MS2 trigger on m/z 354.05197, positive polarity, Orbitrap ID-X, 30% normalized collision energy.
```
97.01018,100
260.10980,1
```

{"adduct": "[M+H]+", "formula": "C16H20BrNOS", "fragments": "97.01018 C5H5S+", "groups": "secondary amine, benzene ring, thiophene, aryl bromide", "smiles": "CC(C)(C)NCc1cc(Br)ccc1OCc1cccs1"}
